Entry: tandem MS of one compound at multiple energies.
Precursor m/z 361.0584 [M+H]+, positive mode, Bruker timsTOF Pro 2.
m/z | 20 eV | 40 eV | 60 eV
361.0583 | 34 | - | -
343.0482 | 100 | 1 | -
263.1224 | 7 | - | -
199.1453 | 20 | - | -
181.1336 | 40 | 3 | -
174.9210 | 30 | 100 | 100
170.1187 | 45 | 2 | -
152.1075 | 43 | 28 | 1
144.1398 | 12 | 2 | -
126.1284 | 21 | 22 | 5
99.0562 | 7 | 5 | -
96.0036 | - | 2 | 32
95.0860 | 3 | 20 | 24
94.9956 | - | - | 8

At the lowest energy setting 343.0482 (C14H20BrN2OS+) is the base peak; at the highest, 174.9210 (C5H4BrS+) is.
Major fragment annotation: 343.0482 C14H20BrN2OS+, 199.1453 C10H19N2O2+, 181.1336 C10H17N2O+, 174.9210 C5H4BrS+, 170.1187 C9H16NO2+, 152.1075 C9H14NO+, 144.1398 C8H18NO+, 126.1284 C8H16N+
Proposed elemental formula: C14H21BrN2O2S
Name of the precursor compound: 3-[(5-bromothiophen-2-yl)methyl]-1-[(2-hydroxycyclohexyl)methyl]-1-methylurea
What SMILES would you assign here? CN(CC1CCCCC1O)C(=O)NCc1ccc(Br)s1
